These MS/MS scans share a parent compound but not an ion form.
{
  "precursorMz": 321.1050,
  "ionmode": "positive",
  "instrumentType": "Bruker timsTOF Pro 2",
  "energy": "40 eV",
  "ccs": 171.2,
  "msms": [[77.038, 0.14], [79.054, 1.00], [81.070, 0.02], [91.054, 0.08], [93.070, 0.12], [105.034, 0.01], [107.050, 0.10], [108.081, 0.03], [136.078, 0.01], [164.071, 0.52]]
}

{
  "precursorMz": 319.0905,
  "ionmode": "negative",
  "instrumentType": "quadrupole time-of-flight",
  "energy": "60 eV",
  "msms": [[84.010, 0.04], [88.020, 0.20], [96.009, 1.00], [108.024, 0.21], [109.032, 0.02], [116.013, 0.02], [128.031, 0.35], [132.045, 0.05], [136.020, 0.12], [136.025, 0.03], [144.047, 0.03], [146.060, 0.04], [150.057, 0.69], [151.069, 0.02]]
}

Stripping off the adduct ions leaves 320.0977 from 321.1050 as [M+H]+; 320.0978 from 319.0905 as [M-H]-.
Give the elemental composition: C16H14F2N2O3. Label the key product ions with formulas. from the [M-H]- precursor, 136.020 C7H3FNO-, 128.031 C6H4F2N-, 108.024 C6H3FN-, 96.009 C4H2NO2-, 88.020 C6H2N-. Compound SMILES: O=C(CN1C(=O)C2CC=CCC2C1=O)Nc1cc(F)ccc1F.
